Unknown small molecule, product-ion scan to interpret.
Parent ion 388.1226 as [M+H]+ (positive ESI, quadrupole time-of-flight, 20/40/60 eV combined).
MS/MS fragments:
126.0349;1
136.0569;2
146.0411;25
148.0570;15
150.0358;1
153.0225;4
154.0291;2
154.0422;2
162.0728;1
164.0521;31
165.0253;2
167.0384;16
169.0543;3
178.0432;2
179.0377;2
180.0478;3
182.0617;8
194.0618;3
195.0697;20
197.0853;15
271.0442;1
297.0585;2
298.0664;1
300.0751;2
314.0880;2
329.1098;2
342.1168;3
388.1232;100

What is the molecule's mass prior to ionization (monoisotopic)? 387.1150. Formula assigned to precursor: C20H20ClFN3O2+. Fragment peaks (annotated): 164.0521 C9H7FNO+, 148.0570 C9H7FN+, 146.0411 C9H5FN+. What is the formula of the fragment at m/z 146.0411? C9H5FN+. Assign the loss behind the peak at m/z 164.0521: C11H13ClN2O. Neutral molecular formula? C20H19ClFN3O2. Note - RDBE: 12. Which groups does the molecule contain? amide; lactam; aniline nitrogen; benzene ring; aryl fluoride; aryl chloride. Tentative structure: CN1CCCN(C(=O)C2CC(=O)Nc3cc(F)ccc32)c2cc(Cl)ccc21.
